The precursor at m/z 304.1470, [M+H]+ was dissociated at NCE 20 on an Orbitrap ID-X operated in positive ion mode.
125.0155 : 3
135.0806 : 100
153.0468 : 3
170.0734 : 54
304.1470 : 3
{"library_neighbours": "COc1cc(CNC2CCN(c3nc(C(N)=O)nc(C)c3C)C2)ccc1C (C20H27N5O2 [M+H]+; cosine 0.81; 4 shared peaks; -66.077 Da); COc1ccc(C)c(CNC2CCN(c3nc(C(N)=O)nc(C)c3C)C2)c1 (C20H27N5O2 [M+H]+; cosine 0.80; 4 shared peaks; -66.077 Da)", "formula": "C18H22ClNO", "fragments": "170.0734 C9H13ClN+, 135.0806 C9H11O+, 125.0155 C7H6Cl+", "class": "Phenylpropylamines", "name": "Tecalcet", "smiles": "COc1cccc(C(C)NCCCc2ccccc2Cl)c1"}
